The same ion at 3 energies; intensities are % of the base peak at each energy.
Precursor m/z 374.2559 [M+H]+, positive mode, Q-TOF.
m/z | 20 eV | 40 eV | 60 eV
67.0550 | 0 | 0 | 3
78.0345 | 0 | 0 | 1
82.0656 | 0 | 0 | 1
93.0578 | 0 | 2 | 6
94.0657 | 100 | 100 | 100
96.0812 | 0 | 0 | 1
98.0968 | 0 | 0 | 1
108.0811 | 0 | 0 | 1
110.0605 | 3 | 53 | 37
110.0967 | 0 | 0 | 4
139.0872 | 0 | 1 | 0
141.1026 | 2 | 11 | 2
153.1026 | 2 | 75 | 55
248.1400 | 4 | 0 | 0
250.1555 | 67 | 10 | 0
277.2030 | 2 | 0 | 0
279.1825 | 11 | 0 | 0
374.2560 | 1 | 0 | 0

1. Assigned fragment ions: 279.1825 C14H23N4O2+, 250.1555 C13H20N3O2+, 153.1026 C8H13N2O+, 141.1026 C7H13N2O+, 110.0605 C6H8NO+, 94.0657 C6H8N+
2. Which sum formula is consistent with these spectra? C20H31N5O2
3. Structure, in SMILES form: c1(CN(C)C(=O)NCC2CCN(Cc3nc(C)c(C)o3)CC2)cccn1C
